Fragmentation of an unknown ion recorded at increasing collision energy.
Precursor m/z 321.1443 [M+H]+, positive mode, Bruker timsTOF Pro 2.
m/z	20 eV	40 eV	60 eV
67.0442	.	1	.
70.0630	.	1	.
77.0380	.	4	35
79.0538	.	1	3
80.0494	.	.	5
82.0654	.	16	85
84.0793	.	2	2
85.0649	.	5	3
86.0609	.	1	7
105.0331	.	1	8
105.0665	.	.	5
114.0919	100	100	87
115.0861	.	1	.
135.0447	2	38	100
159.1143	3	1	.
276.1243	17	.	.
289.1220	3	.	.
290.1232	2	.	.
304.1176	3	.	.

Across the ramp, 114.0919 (C6H12NO+) is the base peak at the low end and 135.0447 (C8H7O2+) at the high end.
Formula: C16H20N2O5
Smiles: c12cc(CC(=O)N3CCCC3(COC)C(N)=O)ccc1OCO2
Name: 1-[2-(1,3-dioxaindan-5-yl)acetyl]-2-(methoxymethyl)pyrrolidine-2-carboxamide
